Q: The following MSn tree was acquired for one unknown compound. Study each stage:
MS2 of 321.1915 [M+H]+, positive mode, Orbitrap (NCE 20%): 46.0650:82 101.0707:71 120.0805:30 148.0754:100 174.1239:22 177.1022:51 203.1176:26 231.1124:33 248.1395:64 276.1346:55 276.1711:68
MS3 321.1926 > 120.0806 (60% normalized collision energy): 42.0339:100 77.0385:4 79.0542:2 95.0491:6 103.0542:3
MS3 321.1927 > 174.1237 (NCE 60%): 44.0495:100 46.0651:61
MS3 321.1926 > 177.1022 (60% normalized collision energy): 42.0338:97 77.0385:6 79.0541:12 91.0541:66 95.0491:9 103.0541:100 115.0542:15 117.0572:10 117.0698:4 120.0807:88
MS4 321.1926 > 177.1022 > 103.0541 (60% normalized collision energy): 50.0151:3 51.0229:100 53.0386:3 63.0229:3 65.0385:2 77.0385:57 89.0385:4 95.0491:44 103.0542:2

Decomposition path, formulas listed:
C16H25N4O3+ -(C8H15N3O3)-> C8H10N+
C16H25N4O3+ -(C9H9NO)-> C7H16N3O2+
C16H25N4O3+ -(C6H12N2O2)-> C10H13N2O+ -(C2H6N2O)-> C8H7+
formula: C16H24N4O3
smiles: CC(NC(=O)CNC(C)(C(N)=O)c1ccccc1)C(=O)N(C)C
